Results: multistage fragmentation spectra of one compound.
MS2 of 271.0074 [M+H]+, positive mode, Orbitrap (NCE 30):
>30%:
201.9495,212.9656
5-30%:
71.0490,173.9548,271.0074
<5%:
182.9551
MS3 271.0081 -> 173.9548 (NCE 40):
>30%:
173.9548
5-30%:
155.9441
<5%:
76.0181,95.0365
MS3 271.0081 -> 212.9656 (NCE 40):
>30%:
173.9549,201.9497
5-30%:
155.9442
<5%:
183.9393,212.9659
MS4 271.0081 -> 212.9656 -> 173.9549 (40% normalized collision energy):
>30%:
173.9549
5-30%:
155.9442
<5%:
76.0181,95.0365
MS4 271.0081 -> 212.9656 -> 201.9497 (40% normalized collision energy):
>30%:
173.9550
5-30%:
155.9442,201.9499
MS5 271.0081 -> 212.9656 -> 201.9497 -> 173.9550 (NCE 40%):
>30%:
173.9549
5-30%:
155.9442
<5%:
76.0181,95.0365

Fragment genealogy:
C10H12BrN2O2+ -(C3H6O)-> C7H6BrN2O+ -(C2HN)-> C5H5BrNO+
Q: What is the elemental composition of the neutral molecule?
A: C10H11BrN2O2
Q: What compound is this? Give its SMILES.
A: O=C(c1ccc(Br)cn1)N1CC(CO)C1
